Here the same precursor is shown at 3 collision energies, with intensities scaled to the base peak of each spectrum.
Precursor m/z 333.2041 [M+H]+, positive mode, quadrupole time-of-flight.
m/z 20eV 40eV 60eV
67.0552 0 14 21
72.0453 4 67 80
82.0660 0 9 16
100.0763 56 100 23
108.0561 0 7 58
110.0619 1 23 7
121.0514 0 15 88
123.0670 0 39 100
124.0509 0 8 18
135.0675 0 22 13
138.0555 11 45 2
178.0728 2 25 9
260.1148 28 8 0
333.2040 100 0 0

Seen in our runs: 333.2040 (C16H25N6O2+) tops the low-energy scan, 123.0670 (C5H7N4+) tops the high-energy scan.
Question: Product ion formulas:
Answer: 260.1148 C12H14N5O2+; 135.0675 C6H7N4+; 123.0670 C5H7N4+; 121.0514 C5H5N4+; 110.0619 C6H8NO+; 100.0763 C5H10NO+; 82.0660 C5H8N+; 72.0453 C3H6NO+
Question: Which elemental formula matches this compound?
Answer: C16H24N6O2
Question: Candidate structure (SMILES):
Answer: CCN(CC)C(=O)N1CCC(c2nc(-c3nccn3C)no2)CC1
